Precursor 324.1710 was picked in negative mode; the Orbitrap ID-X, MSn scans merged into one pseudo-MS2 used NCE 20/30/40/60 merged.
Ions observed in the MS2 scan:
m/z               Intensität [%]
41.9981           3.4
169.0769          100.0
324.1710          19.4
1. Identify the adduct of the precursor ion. [M-H]-
2. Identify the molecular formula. C19H23N3O2
3. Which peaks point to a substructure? 41.9981 = cyanate
4. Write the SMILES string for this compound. Cc1nc(-c2ccccc2)ncc1C(=O)NC1CCC(CO)CC1
